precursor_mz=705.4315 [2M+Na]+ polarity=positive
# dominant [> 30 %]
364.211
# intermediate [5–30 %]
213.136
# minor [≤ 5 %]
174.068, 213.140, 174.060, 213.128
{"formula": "C19H27N5O", "smiles": "CCc1nn(C)cc1NC(=O)N1CCN(c2cc(C)ccc2C)CC1", "instrument": "Bruker timsTOF Pro 2", "collision_energy": "60 eV", "ccs": "288.0"}
